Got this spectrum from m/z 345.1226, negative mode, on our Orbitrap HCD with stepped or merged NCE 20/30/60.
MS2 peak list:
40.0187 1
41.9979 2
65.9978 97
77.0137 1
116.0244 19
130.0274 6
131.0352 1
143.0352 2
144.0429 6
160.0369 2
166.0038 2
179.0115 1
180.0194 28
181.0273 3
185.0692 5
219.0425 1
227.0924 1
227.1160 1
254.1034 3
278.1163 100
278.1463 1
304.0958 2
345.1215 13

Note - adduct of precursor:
[M-H]-
Formulas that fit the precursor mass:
C15H19N6O2P (-2.4 ppm), C16H19ClN6O (-2.9 ppm), C9H18F4N8S (-3.6 ppm), C13H28ClFN2OS2 (-4.9 ppm); 43 CHNOPSFCl formulas within 5 ppm
Molecular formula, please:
C16H19ClN6O
Hydrogen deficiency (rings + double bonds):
10
Molecular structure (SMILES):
CC1CCN(C(=O)CC#N)CC1N(C)c1nc(Cl)nc2[nH]ccc12
